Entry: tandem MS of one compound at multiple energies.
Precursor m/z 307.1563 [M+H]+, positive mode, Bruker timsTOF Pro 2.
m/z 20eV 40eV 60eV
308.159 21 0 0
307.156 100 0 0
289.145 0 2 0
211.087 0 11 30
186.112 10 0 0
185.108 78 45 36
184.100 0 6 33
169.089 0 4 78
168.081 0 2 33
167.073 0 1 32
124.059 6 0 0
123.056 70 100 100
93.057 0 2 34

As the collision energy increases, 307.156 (C18H19N4O+) gives way to 123.056 (C6H7N2O+) as the dominant ion.
Fragments	211.087 C13H11N2O+; 185.108 C12H13N2+; 184.100 C12H12N2+; 169.089 C12H11N+; 168.081 C12H10N+; 167.073 C12H9N+; 123.056 C6H7N2O+; 93.057 C6H7N+
Formula	C18H18N4O
Smiles	Cc1[nH]nc(C(=O)Nc2ccc(Cc3ccncc3)cc2)c1C
